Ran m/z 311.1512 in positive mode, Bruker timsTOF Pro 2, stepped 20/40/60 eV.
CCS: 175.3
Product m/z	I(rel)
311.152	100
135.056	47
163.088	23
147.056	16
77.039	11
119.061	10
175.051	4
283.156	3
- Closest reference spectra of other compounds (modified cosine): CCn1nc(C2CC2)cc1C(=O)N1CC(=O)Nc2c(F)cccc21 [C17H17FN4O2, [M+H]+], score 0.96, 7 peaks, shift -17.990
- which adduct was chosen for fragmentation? [M+H]+
- Monoisotopic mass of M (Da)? 310.1430
- Possible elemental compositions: C8H20FN8O2P (+2.7 ppm), C17H18N4O2 (+3.1 ppm), C9H23ClN8S (-5.1 ppm); 32 CHNOPSFCl formulas within 10 ppm
- Formula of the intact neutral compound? C17H18N4O2
- Report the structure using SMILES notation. CCn1nc(C2CC2)cc1C(=O)N1CC(=O)Nc2ccccc21
